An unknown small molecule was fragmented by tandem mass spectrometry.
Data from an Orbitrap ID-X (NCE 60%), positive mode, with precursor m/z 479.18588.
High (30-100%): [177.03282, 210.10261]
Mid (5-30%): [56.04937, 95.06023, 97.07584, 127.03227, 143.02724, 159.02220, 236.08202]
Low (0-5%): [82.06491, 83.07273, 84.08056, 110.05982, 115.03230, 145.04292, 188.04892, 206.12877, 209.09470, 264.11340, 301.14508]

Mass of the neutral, [M+H]+ basis: 479.18588 - 1.0073 = 478.1786 Da
Even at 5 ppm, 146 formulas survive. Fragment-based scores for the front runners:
C20H31FN2O8S +0.2 ppm, 98%
C24H26N6O3S -0.2 ppm, 100%
C15H28FN10O3PS -0.5 ppm, 100%
C18H33F3N2O5S2 +0.6 ppm, 98%
C22H28FN4O5P +1.0 ppm, 98%
Tied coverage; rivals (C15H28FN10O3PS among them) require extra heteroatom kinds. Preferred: C24H26N6O3S, -0.2 ppm, RDBE 15.
Fragment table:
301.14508 C19H17N4+, loss of C5H10N2O3S
236.08202 C14H10N3O+, loss of C10H17N3O2S
210.10261 C13H12N3+, loss of C11H15N3O3S
159.02220 C5H7N2O2S+, loss of C19H20N4O
143.02724 C5H7N2OS+, loss of C19H20N4O2
115.03230 C4H7N2S+, loss of C20H20N4O3
97.07584 C5H9N2+, loss of C19H18N4O3S
95.06023 C5H7N2+, loss of C19H20N4O3S
56.04937 C3H6N+, loss of C21H21N5O3S
Our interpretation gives N-[4-(1H-1,3-BENZODIAZOL-2-YL)PHENYL]-1-[(1-ETHYL-1H-IMIDAZOL-4-YL)SULFONYL]PIPERIDINE-3-CARBOXAMIDE (C24H26N6O3S): N(C(=O)C1CCCN(S(=O)(=O)c2cn(CC)cn2)C1)c1ccc(-c2nc3ccccc3[nH]2)cc1
